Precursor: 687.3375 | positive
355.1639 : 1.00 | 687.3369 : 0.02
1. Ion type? [2M+Na]+
2. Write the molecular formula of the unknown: C18H24N2O4
3. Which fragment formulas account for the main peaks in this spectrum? 355.1639 C18H24N2NaO4+
4. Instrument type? Bruker timsTOF Pro 2
5. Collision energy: 20 eV
6. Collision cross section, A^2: 263.3
